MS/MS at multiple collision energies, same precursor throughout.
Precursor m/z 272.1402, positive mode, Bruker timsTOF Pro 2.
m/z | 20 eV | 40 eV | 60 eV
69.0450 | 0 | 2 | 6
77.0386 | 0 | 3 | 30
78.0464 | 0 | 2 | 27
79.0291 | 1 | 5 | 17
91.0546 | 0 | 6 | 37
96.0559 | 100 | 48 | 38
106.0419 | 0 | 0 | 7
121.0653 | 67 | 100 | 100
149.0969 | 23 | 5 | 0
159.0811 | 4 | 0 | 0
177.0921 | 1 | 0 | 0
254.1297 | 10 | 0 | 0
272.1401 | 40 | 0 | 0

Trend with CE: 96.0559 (C4H6N3+) dominant early, 121.0653 (C8H9O+) dominant late.
Question: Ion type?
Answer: [M+H]+
Question: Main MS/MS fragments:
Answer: 149.0969 C10H13O+, 121.0653 C8H9O+, 96.0559 C4H6N3+, 91.0546 C7H7+, 79.0291 C4H3N2+, 78.0464 C6H6+, 77.0386 C6H5+
Question: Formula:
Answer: C15H17N3O2
Question: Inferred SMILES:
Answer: c1cncc(NC(=O)C(C)Cc2ccc(OC)cc2)n1
